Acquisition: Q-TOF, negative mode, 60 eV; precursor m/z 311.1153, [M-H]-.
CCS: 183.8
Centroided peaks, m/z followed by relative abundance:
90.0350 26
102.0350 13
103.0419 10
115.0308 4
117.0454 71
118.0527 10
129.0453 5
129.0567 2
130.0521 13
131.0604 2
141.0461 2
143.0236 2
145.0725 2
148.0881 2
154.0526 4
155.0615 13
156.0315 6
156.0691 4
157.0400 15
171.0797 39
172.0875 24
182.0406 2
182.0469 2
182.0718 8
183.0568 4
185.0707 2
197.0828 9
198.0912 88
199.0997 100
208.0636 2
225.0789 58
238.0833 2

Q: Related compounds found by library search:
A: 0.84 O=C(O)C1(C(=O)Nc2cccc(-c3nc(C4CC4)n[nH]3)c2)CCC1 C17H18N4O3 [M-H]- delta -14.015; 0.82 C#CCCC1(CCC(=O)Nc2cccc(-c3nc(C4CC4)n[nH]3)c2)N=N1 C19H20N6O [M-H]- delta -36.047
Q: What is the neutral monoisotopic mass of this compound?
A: 312.1222
Q: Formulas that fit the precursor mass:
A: C16H16N4O3 (+1.1 ppm), C8H17F5N4O3 (+1.6 ppm), C14H21N2O4P (-4.2 ppm), C16H16F4N2 (-7.6 ppm); 41 CHNOPSFCl formulas within 10 ppm
Q: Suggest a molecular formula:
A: C16H16N4O3
Q: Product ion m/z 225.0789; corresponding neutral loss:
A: C4H6O2
Q: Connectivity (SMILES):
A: C1CC1c1n[nH]c(-c2cccc(NC(=O)C3(C(=O)O)CC3)c2)n1
